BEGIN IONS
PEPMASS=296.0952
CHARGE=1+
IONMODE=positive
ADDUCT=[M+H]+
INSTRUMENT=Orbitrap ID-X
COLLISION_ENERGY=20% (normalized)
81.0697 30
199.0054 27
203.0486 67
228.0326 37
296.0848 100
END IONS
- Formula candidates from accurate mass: C14H17NO4S (+0.3 ppm), C9H15ClF5N3 (+1.5 ppm), C9H12F3N5O3 (-4.4 ppm), C15H18FNS2 (+4.9 ppm); 20 CHNOPSFCl formulas within 5 ppm
- What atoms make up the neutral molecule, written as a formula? C14H17NO4S
